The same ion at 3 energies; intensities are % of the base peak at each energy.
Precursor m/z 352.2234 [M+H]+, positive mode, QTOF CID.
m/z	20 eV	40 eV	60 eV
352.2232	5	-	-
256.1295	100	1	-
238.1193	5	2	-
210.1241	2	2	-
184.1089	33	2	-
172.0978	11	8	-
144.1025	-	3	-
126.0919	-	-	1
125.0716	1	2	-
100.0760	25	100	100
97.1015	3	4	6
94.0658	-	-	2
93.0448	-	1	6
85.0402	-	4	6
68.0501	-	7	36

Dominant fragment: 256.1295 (C11H18N3O4+) at low energy, 100.0760 (C5H10NO+) at high energy.
Q: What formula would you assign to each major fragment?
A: 256.1295 C11H18N3O4+, 184.1089 C8H14N3O2+, 172.0978 C8H14NO3+, 100.0760 C5H10NO+, 68.0501 C4H6N+
Q: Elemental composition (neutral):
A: C18H29N3O4
Q: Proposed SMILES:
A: COC1CC(c2nnc(C)o2)N(C(=O)C(C)OC2CCCC(C)C2)C1
